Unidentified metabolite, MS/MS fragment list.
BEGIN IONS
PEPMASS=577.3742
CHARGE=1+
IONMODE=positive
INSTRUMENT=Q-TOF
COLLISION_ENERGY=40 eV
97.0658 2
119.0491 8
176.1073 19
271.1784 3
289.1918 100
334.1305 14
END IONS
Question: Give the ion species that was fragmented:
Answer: [2M+H]+
Question: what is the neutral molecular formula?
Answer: C17H24N2O2
Question: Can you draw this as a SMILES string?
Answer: CCCNC(=O)c1cccc(CNC2CC3CCC2O3)c1
